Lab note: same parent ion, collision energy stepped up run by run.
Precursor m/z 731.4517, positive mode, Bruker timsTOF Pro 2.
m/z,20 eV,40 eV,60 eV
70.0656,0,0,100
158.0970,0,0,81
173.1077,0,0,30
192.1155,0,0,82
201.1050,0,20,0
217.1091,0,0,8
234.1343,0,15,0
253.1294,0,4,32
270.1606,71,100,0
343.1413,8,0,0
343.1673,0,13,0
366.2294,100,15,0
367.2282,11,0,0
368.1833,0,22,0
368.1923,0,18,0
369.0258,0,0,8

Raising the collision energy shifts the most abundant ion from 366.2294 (C21H28N5O+) to 70.0656 (C4H8N+).
Q: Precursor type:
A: [2M+H]+
Q: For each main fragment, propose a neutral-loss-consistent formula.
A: 366.2294 C21H28N5O+, 270.1606 C16H20N3O+, 173.1077 C11H13N2+, 158.0970 C11H12N+, 70.0656 C4H8N+
Q: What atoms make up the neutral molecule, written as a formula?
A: C21H27N5O
Q: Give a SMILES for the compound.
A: Cc1n[nH]c(C)c1C1CCCN1C(=O)NCCc1c[nH]c2cccc(C)c12
Q: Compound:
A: 2-(3,5-dimethyl-1H-pyrazol-4-yl)-N-[2-(4-methyl-1H-indol-3-yl)ethyl]pyrrolidine-1-carboxamide
